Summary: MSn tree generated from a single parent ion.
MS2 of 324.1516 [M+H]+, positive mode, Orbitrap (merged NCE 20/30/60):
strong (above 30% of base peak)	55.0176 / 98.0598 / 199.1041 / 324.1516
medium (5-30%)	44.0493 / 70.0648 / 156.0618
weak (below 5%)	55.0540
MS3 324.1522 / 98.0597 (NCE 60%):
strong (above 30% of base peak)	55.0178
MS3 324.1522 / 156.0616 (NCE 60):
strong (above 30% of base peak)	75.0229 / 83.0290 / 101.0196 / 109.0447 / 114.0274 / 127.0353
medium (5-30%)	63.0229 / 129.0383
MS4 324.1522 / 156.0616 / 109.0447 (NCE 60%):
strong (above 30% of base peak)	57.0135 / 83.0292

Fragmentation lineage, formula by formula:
C16H20F2N3O2+, minus C11H12F2N2O gives C5H8NO+
C16H20F2N3O2+, minus C8H12N2O2 gives C8H8F2N+, minus CH2FN gives C7H6F+
Which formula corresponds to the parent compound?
C16H19F2N3O2
What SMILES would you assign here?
O=C1CCCC(C(=O)N2CCN(c3cccc(F)c3F)CC2)N1
